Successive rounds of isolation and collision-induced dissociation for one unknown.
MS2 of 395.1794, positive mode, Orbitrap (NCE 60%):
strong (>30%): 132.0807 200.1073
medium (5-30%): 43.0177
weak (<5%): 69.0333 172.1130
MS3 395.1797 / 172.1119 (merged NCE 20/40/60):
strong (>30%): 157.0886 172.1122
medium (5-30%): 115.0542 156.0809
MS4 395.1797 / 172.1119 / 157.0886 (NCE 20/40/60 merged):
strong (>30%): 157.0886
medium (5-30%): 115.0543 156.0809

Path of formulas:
C23H27N2O2S+, minus C11H13NO2S gives C12H14N+, minus CH3 gives C11H11N+
{"adduct": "[M+H]+", "formula": "C23H26N2O2S", "smiles": "CCc1ccc(-c2nc(CSCC(=O)NCCc3ccccc3)c(C)o2)cc1", "name": "iCRT3"}
